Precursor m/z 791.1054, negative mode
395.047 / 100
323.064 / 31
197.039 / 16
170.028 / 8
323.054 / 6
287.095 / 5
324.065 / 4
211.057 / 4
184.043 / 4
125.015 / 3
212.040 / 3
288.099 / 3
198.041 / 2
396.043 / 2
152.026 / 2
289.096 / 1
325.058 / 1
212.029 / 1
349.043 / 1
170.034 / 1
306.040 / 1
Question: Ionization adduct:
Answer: [2M-H]-
Question: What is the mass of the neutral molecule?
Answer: 396.0547
Question: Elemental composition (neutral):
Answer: C17H17ClN2O5S
Question: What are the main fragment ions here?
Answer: 197.039 C8H9N2O2S-, 170.028 C7H8NO2S-
Question: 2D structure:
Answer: CNS(=O)(=O)c1ccc(C(=O)N(CC(=O)O)Cc2ccc(Cl)cc2)cc1
Question: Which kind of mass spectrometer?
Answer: Bruker timsTOF Pro 2
Question: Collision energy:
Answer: 40 eV
Question: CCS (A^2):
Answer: 266.8
